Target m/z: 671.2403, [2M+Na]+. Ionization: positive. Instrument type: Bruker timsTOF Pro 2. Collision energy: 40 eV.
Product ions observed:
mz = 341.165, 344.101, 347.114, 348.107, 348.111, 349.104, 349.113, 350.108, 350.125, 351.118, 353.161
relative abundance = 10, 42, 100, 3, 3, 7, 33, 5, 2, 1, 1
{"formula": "C16H21ClN2O3"}
